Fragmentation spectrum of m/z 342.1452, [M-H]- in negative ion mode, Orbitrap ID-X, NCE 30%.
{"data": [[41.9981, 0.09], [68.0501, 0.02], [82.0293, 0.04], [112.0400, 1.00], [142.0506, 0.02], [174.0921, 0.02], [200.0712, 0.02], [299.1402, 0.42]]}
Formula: C18H21N3O4. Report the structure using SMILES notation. O=C(NCc1cn(CCO)c(=O)[nH]c1=O)c1ccc2c(c1)CCCC2.
